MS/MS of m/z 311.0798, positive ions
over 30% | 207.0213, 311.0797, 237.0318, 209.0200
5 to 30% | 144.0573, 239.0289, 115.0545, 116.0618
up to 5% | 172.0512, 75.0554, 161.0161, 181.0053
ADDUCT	[M+H]+
FORMULA	C14H15ClN2O4
SMILES	c12cc(Cl)cc(O)c1OC13CCOCC1C2NC(=O)N3C
INSTRUMENT	Bruker timsTOF Pro 2
COLLISION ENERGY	20/40/60 eV combined
CCS	168.2
